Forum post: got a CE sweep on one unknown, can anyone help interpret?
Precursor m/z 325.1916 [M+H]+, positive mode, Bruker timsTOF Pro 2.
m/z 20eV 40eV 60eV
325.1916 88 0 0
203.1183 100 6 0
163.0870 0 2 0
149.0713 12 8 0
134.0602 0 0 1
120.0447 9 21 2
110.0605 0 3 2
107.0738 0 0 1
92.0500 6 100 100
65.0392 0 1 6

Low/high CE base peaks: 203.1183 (C12H15N2O+) / 92.0500 (C6H6N+).
Q: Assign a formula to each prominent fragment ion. 203.1183 C12H15N2O+; 149.0713 C8H9N2O+; 120.0447 C7H6NO+; 92.0500 C6H6N+. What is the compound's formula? C20H24N2O2. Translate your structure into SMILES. Cc1ccc(C)c(OC2CCN(C(=O)c3cccc(C)n3)CC2)c1.
